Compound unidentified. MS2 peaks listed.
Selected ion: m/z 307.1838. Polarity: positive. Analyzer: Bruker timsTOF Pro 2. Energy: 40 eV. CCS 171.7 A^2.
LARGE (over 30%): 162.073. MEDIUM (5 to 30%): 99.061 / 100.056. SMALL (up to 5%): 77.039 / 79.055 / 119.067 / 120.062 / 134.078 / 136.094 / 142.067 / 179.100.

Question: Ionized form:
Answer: [M+H]+
Question: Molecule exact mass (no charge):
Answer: 306.1755
Question: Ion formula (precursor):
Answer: C14H25F2N2O3+
Question: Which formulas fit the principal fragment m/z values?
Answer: 162.073 C7H10F2NO+; 136.094 C6H12F2N+; 100.056 C5H7FN+; 99.061 C6H8F+; 79.055 C6H7+
Question: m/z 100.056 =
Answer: C5H7FN+
Question: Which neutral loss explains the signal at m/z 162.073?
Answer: C7H15NO2
Question: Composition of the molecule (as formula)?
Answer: C14H24F2N2O3
Question: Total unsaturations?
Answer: 3
Question: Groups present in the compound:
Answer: alcohol, urea, piperidine
Question: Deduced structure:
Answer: C1CN(C(=O)NCCC2(O)CCOCC2)CCC1C(F)F
